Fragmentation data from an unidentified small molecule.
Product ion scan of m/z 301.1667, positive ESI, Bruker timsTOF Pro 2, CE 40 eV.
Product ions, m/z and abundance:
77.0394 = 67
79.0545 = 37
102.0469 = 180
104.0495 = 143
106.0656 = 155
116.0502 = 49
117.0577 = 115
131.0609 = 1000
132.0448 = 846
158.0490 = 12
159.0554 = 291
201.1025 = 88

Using [M+H]+, the arithmetic 301.1667 - 1.0073 gives 300.1594 Da for M.
formula_candidates=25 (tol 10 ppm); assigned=C16H20N4O2; error=+2.7 ppm; rdbe=9
The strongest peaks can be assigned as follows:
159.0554 C9H7N2O+, loss of C7H14N2O
132.0448 C8H6NO+, loss of C8H15N3O
131.0609 C8H7N2+, loss of C8H14N2O2
106.0656 C7H8N+, loss of C9H13N3O2
104.0495 C7H6N+, loss of C9H15N3O2
Taken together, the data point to N(C(=O)NC1CC1)C(c1ccccc1)c1noc(CCC)n1 (C16H20N4O2).
